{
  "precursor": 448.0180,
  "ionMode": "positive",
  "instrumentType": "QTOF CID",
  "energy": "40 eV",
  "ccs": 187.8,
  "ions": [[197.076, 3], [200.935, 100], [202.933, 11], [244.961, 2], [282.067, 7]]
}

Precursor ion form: [M+H]+
Formula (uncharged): C18H14BrF4NO3
Structure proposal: O=C(c1c(F)cccc1Br)N1CCOC(c2cccc(OC(F)(F)F)c2)C1
